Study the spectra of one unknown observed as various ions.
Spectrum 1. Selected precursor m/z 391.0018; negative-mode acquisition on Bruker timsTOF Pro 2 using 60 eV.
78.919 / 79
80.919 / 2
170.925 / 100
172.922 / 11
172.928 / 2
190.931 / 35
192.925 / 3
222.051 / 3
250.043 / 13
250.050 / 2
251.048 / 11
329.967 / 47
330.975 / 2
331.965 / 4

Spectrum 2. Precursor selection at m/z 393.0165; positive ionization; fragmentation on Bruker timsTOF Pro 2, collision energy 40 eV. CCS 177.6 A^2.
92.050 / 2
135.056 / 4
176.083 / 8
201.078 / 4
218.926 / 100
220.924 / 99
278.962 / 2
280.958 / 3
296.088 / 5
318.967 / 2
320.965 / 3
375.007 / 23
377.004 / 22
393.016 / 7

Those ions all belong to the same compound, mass 392.0091 from 391.0018 as [M-H]-, 392.0092 from 393.0165 as [M+H]+.
formula	C16H11BrF2N4O
fragments	from the [M+H]+ precursor, 375.007 C16H10BrF2N4+, 296.088 C16H10F2N4+, 218.926 C7H2BrF2O+, 201.078 C10H9N4O+
smiles	Cc1nc(NC(=O)c2c(F)cc(Br)cc2F)n(-c2ccccc2)n1
